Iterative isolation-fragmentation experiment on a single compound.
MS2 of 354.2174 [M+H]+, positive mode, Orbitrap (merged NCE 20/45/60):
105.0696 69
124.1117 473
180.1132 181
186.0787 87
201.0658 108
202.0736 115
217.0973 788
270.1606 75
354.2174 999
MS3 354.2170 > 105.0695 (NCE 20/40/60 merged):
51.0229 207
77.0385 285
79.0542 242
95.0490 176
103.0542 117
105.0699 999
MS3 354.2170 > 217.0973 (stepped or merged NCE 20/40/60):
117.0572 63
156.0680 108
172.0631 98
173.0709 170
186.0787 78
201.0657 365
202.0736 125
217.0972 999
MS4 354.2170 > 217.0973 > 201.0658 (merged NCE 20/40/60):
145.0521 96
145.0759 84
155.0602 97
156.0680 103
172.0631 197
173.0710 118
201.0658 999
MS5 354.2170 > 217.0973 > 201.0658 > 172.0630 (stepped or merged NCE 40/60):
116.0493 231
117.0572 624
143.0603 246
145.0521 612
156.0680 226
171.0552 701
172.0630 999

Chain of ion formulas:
C21H28N3O2+ -(C13H19N3O2)-> C8H9+
C21H28N3O2+ -(C9H15N)-> C12H13N2O2+ -(CH4)-> C11H9N2O2+ -(CHO)-> C10H8N2O+
1. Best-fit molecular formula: C21H27N3O2
2. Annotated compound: 6,7-dimethoxy-4-(3-{octahydrocyclopenta[c]pyrrol-2-yl}azetidin-1-yl)quinoline
3. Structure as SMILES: COc1cc2nccc(N3CC(N4CC5CCCC5C4)C3)c2cc1OC
